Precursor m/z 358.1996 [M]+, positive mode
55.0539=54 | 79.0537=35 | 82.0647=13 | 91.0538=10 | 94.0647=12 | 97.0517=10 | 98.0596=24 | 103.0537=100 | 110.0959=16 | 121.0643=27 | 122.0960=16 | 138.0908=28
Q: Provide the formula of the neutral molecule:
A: C21H28NO4+
Q: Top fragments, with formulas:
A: 138.0908 C8H12NO+, 121.0643 C8H9O+, 103.0537 C8H7+, 79.0537 C6H7+, 55.0539 C4H7+
Q: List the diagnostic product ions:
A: 91.0538 = benzyl/tropylium
Q: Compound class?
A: Beta hydroxy acids and derivatives
Q: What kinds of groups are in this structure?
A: ester, alcohol, quaternary ammonium, benzene ring, piperidine, morpholine, pyrrolidine
Q: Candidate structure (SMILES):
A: C[N+]1(CC2CC2)C2CC(OC(=O)C(CO)c3ccccc3)CC1C1OC12
Q: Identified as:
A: cimetropium
Q: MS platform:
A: Orbitrap ID-X
Q: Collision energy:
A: NCE 60%
